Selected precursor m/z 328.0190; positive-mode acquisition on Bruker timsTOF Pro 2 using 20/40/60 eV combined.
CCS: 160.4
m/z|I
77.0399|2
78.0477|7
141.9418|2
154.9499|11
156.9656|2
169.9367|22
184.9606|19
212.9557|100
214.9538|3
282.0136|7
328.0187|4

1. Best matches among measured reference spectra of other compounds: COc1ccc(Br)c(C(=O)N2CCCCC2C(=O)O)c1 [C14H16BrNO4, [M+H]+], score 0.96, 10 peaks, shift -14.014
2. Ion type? [M+H]+
3. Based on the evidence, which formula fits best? C13H14BrNO4
4. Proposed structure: COc1ccc(Br)c(C(=O)N2CCCC2C(=O)O)c1
